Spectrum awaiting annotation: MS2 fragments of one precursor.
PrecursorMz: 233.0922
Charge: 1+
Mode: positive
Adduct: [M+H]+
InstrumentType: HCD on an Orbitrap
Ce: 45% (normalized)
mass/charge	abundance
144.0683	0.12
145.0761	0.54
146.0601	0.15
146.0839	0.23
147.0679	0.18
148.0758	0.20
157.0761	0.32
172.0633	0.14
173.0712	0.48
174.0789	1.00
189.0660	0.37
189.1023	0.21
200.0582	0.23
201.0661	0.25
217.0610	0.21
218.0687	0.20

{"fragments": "174.0789 C10H10N2O+; 173.0712 C10H9N2O+; 145.0761 C9H9N2+", "formula": "C12H12N2O3", "rdbe": "8", "smiles": "COc1ccccc1-n1ncc(C(=O)O)c1C"}
